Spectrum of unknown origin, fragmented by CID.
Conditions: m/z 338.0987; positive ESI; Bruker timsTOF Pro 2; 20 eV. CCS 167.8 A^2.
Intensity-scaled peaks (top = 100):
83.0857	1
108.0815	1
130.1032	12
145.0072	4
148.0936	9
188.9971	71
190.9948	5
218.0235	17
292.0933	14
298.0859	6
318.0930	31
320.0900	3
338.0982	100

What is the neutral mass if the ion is [M+H]+? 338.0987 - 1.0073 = 337.0914 Da.
83 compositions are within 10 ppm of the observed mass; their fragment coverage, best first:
C12H17F2N3O4S +1.9 ppm, 97%
C13H13F2N7S -2.1 ppm, 96%
C10H19F3NO6P +3.6 ppm, 96%
C7H18ClF2N7O2S +4.4 ppm, 94%
The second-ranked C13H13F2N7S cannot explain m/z 320.0900, whereas C12H17F2N3O4S assigns it as C12H16F2N3O3S+.
Looks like C12H17F2N3O4S is the answer: fragments fit, +1.9 ppm, RDBE 5.
Fragments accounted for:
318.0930 C12H17FN3O4S+, loss of hydrogen fluoride (FH)
298.0859 C12H16N3O4S+, loss of F2H2
292.0933 C11H16F2N3O2S+, loss of formic acid (or H2O + CO) (CH2O2)
218.0235 C6H8N3O4S+, loss of C6H10F2
188.9971 C5H5N2O4S+, loss of C7H13F2N
148.0936 C7H12F2N+, loss of C5H6N2O4S
130.1032 C7H13FN+, loss of C5H5FN2O4S
Fragments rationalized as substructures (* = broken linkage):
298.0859 *C1(*)C(C)CN(S(=O)(=O)c2cnn(CC(=O)O)c2)CC1C
292.0933 *Cn1cc(S(=O)(=O)N2CC(C)C(F)(F)C(C)C2)cn1
188.9971 *S(=O)(=O)c1cnn(CC(=O)O)c1
148.0936 *N1CC(C)C(F)(F)C(C)C1
Verdict: CC1CN(S(=O)(=O)c2cnn(CC(=O)O)c2)CC(C)C1(F)F (formula C12H17F2N3O4S).
